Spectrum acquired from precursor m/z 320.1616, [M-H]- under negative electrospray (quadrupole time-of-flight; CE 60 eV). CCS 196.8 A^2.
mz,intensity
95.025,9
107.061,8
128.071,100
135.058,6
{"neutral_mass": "321.1689", "precursor_ion": "C16H22N3O4-", "fragments": "135.058 C7H7N2O-; 128.071 C6H10NO2-; 107.061 C6H7N2-; 95.025 C4H3N2O-", "formula": "C16H23N3O4", "rdbe": "7", "groups": "carboxylic acid, amide, piperidine", "smiles": "O=C(O)C1CCCCN1C(=O)CCc1nc(C2CCCC2)no1"}
